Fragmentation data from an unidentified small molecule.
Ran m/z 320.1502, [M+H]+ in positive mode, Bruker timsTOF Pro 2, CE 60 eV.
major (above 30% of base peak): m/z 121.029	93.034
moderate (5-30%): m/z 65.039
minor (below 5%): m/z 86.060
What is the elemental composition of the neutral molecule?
C17H21NO5
Putative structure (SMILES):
O=C(O)C1CN(C(=O)c2ccc(OC3CCCC3)cc2)CCO1
